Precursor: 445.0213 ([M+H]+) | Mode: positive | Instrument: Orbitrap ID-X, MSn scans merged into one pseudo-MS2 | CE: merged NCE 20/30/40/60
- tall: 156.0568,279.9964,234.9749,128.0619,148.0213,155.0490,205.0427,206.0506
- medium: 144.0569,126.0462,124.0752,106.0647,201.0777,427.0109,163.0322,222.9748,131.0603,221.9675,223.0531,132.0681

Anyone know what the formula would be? C20H17BrN2O3S. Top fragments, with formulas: 279.9964 C12H11BrNO2+, 206.0506 C10H10N2OS+, 205.0427 C10H9N2OS+, 156.0568 C11H8O+, 155.0490 C11H7O+, 148.0213 C8H6NS+, 144.0569 C10H8O+, 128.0619 C10H8+. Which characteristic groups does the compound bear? amide; alcohol; aniline nitrogen; benzene ring; aryl bromide. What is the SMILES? O=C(COc1ccc2ccccc2c1Br)NC(=S)Nc1cccc(CO)c1.
